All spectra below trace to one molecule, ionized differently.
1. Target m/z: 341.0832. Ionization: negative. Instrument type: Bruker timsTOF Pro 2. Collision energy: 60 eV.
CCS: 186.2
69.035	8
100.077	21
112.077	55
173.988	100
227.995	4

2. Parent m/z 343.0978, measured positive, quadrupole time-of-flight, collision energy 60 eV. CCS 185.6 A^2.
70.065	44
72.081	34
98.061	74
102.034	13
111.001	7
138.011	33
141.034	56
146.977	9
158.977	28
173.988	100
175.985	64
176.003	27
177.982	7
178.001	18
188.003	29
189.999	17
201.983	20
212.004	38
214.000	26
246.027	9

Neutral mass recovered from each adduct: 342.0905 from 341.0832 as [M-H]-, 342.0905 from 343.0978 as [M+H]+.
Question: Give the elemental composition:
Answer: C16H20Cl2N2O2
Question: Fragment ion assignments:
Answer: from the [M+H]+ precursor, 212.004 C10H8Cl2N+; 173.988 C7H6Cl2N+; 98.061 C5H8NO+; 72.081 C4H10N+; 70.065 C4H8N+
Question: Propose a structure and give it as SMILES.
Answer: Cc1c(Cl)cc(NC(=O)C2CCC(=O)N(C(C)C)C2)cc1Cl
